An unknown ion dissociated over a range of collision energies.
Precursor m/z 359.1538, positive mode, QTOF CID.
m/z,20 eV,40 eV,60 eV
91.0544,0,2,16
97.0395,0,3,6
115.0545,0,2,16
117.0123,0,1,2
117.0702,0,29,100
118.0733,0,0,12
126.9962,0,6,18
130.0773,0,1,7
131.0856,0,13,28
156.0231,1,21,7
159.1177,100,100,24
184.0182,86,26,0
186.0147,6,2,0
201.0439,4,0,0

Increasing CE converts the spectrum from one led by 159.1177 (C12H15+) to one led by 117.0702 (C9H9+).
{"adduct": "[M+H]+", "fragments": "159.1177 C12H15+; 156.0231 C5H6N3OS+; 131.0856 C10H11+; 126.9962 C4H3N2OS+; 117.0702 C9H9+; 115.0545 C9H7+; 91.0544 C7H7+", "formula": "C18H22N4O2S", "smiles": "S(CC(=O)NC(C)c1ccc2c(c1)CCCC2)c1nc(N)cc(=O)[nH]1", "name": "2-[(4-amino-6-oxo-1,6-dihydropyrimidin-2-yl)sulfanyl]-N-[1-(5,6,7,8-tetrahydronaphthalen-2-yl)ethyl]acetamide"}
